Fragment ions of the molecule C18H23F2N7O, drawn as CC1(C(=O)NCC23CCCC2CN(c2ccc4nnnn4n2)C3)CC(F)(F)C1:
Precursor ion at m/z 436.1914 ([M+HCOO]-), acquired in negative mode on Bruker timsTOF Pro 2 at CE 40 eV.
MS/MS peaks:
intense (over 30%) | 370.1795
moderate (5 to 30%) | 91.0296 108.0448 267.1512 294.1615 322.1666 350.1731
faint (up to 5%) | 130.0654 134.0470 163.0451 170.0486 171.0929 186.0794 256.1452 295.1607
